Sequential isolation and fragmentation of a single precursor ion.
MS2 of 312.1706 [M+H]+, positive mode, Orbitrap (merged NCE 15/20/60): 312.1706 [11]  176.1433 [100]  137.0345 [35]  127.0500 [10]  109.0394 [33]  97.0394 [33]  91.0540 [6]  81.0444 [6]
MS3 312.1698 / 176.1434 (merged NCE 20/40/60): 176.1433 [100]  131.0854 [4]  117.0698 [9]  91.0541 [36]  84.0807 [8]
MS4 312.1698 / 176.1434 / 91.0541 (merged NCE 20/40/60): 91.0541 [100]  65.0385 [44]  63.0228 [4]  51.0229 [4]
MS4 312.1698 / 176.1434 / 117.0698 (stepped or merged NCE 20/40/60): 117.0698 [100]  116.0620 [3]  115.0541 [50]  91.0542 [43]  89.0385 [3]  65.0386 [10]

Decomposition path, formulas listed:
C18H22N3O2+, minus C6H4N2O2 gives C12H18N+, minus C5H11N gives C7H7+
C18H22N3O2+, minus C6H4N2O2 gives C12H18N+, minus C3H9N gives C9H9+
Q: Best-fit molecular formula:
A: C18H21N3O2
Q: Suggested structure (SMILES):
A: N1(C(=O)Cn2ncccc2=O)CCC(Cc2ccccc2)CC1
